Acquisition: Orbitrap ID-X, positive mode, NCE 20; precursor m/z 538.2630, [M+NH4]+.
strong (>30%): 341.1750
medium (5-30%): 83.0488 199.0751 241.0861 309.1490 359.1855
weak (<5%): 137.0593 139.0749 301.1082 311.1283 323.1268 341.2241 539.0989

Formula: C27H36O10
Which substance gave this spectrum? Myricanol-15-glucoside
Canonical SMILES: COc1c2cc(c(OC3OC(CO)C(O)C(O)C3O)c1OC)CCCCC(O)CCc1ccc(O)c-2c1
